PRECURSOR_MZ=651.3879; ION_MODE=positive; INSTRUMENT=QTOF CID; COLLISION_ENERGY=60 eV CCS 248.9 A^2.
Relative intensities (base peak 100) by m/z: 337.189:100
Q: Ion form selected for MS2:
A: [2M+Na]+
Q: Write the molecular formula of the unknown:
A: C19H26N2O2
